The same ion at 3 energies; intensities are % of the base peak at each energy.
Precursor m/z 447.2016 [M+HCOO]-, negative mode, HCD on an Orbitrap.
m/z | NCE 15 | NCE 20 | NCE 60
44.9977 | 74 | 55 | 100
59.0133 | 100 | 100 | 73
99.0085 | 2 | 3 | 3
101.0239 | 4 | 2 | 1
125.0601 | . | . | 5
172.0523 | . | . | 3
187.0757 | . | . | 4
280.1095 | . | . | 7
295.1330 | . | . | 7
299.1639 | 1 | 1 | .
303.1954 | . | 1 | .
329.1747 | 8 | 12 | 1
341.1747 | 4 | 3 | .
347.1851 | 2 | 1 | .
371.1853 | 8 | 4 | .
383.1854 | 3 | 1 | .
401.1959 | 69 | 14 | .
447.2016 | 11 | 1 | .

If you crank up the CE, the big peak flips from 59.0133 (C2H3O2-) to 44.9977 (CHO2-).
1. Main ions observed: 401.1959 C23H29O6-, 329.1747 C20H25O4-, 59.0133 C2H3O2-, 44.9977 CHO2-
2. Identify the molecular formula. C23H30O6
3. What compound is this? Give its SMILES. CC(=O)OCC(=O)C1(O)CCC2C3CCC4=CC(=O)C=CC4(C)C3C(O)CC21C
4. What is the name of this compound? prednisolone acetate
5. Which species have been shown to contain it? Rehmannia glutinosa
